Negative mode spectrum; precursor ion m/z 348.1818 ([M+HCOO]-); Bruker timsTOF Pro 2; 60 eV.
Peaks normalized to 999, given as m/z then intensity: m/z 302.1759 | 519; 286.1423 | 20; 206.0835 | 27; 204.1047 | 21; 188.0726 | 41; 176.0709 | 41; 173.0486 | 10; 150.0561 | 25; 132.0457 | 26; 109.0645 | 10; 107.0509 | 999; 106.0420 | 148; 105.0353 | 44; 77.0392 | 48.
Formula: C18H25NO3
Smiles: Cc1ccc(O)cc1C(=O)NC1CCOC2(CCCCC2)C1
